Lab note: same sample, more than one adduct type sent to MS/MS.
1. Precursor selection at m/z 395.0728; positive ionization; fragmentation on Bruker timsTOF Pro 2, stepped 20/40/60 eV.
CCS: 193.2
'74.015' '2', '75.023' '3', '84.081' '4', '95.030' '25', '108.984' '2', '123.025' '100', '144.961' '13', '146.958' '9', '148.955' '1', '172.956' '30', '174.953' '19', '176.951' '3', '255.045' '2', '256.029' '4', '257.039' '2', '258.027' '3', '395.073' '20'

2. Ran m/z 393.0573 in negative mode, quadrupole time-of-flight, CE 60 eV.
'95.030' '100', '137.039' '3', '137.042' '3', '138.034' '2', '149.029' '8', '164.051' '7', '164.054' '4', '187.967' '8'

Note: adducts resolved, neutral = 394.0655 from 395.0728 as [M+H]+, 394.0646 from 393.0573 as [M-H]-.
Question: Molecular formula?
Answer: C19H17Cl2FN2O2
Question: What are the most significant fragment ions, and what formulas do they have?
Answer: from the [M-H]- precursor, 187.967 C7H4Cl2NO-, 164.054 C9H7FNO-, 137.042 C8H6FO-, 95.030 C6H4F-
Question: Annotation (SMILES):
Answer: O=C(NC1CCN(C(=O)c2ccc(Cl)c(Cl)c2)CC1)c1ccc(F)cc1
